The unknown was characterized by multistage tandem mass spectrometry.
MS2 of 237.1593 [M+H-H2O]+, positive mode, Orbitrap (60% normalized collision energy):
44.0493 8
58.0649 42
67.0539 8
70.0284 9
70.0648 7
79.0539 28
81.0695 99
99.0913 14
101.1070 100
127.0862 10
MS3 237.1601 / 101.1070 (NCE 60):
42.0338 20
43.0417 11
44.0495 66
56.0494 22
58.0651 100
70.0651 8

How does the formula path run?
C13H21N2O2+, minus C8H8O2 gives C5H13N2+
1. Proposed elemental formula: C13H22N2O3
2. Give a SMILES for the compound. CN1CCN(C(=O)CC2(C(=O)O)CCCC2)CC1
